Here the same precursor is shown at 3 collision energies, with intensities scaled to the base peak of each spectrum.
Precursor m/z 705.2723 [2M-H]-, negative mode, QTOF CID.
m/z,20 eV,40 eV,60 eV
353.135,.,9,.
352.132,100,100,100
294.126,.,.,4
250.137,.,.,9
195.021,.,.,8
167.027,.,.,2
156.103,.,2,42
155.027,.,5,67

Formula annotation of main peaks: 352.132 C18H23ClNO4-; 156.103 C8H14NO2-; 155.027 C8H8ClO-. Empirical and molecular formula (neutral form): C18H24ClNO4. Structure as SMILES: Cc1cc(OCC(=O)N2CCCC(CCC(=O)O)C2)cc(C)c1Cl.
